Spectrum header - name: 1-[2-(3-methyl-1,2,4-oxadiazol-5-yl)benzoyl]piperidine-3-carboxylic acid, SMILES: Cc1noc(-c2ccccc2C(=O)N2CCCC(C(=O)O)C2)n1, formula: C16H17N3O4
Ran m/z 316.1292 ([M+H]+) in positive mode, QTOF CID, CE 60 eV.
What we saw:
strong (>30%): 90.034 [C6H4N+] 102.035 [C7H4N+] 130.032 [C8H4NO+]
medium (5-30%): 75.023 [C6H3+] 83.024 [C3H3N2O+] 131.061 [C8H7N2+] 187.051 [C10H7N2O2+]
weak (<5%): 77.038 [C6H5+] 104.027 104.050 [C7H6N+] 116.037 [C7H4N2+]
Collision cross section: 164.8
